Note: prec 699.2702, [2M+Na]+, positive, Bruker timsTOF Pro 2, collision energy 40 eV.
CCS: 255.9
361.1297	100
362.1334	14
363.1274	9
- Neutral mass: 338.1397
- Give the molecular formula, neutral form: C17H23ClN2O3
